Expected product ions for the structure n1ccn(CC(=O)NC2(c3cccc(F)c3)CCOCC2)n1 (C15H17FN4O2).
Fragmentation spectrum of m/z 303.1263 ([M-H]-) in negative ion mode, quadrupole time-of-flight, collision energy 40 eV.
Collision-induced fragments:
{"msms": [[134.0415, 1.00, "C8H5FN-"], [97.0410, 0.59], [146.0414, 0.30, "C9H5FN-"], [148.0584, 0.29, "C9H7FN-"], [82.0412, 0.24, "C3H4N3-"], [95.0303, 0.19, "C6H4F-"], [249.1057, 0.12], [68.0254, 0.12, "C2H2N3-"], [162.0360, 0.11, "C9H5FNO-"], [174.0335, 0.11], [191.0625, 0.10], [121.0459, 0.09, "C8H6F-"]]}
CCS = 168.3
